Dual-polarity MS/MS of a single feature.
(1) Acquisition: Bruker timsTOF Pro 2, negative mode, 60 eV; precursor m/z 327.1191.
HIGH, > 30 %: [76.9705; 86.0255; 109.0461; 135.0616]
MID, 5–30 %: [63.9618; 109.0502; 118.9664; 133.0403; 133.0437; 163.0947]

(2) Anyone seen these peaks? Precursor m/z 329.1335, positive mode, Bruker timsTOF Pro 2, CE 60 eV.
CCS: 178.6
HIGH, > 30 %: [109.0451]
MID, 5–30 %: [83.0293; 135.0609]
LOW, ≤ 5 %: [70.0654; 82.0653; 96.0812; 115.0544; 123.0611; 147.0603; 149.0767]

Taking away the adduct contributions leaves 328.1264 from 327.1191 as [M-H]-, 328.1262 from 329.1335 as [M+H]+.
FORMULA	C15H21FN2O3S
FRAGMENTS	from the [M+H]+ precursor, 135.0609 C9H8F+; 115.0544 C9H7+; 109.0451 C7H6F+
SMILES	CNS(=O)(=O)CC(=O)N1CCC(Cc2ccc(F)cc2)CC1
